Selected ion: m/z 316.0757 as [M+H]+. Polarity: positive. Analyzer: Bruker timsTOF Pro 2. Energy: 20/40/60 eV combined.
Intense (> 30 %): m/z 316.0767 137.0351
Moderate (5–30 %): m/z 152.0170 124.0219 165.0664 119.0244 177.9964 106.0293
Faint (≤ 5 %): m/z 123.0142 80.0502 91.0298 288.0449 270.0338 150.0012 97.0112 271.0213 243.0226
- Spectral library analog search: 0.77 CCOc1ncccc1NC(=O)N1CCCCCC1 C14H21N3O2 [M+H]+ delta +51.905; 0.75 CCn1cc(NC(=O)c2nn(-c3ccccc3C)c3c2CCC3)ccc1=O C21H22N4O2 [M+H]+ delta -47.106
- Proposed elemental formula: C15H13N3O3S
- Annotate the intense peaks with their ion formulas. 152.0170 C7H6NOS+, 137.0351 C6H5N2O2+, 124.0219 C6H6NS+
- Note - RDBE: 11
- Molecular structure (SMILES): s1cc(C(=O)Nc2ccc(=O)n(CC)c2)nc1-c1ccco1
- Putative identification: N-(1-ethyl-6-oxo-1,6-dihydropyridin-3-yl)-2-(furan-2-yl)-1,3-thiazole-4-carboxamide
